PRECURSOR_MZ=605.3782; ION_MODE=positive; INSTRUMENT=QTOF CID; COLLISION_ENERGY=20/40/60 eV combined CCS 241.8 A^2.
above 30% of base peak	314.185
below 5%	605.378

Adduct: [2M+Na]+
Formula: C16H25N3O2
Rdbe: 6
